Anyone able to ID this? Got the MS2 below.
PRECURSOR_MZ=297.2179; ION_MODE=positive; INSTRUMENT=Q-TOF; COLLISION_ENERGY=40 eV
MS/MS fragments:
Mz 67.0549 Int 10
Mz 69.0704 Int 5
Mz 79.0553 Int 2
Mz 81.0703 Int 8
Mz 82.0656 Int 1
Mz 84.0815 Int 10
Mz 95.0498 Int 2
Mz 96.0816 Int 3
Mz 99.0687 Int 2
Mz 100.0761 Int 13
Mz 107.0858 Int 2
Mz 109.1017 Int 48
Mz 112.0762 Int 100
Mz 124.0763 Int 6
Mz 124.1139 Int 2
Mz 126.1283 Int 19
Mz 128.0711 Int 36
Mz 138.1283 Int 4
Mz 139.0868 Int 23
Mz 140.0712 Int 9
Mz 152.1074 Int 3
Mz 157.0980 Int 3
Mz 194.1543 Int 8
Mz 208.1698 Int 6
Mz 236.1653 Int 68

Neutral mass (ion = [M+H]+): 297.2179 - 1.0073 = 296.2106 Da.
Formula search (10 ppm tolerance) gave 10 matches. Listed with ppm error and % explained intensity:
C16H28N2O3 +2.1 ppm, 95%
C10H29N6O2P +5.6 ppm, 29%
C9H25FN8O2 +7.3 ppm, 31%
Note: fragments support C16H28N2O3 best. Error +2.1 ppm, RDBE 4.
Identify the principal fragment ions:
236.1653 C14H22NO2+, loss of C2H7NO
139.0868 C7H11N2O+, loss of C9H18O2
128.0711 C6H10NO2+, loss of C10H19NO
126.1283 C8H16N+, loss of C8H13NO3
112.0762 C6H10NO+, loss of C10H19NO2
109.1017 C8H13+, loss of C8H16N2O3
100.0761 C5H10NO+, loss of C11H19NO2
84.0815 C5H10N+, loss of C11H19NO3; tetrahydropyridinium (piperidine type)
67.0549 C5H7+, loss of C11H22N2O3
Structural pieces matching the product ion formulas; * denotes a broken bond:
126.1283 *CCC1(CN*)CCCC1
112.0762 *C1(C)CCC(=O)NC1
109.1017 *CCC1(C*)CCCC1
67.0549 *C1(*)CCCC1
Structure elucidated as COCCC1(CNC(=O)C2(C)CCC(=O)NC2)CCCC1; its formula is C16H28N2O3.
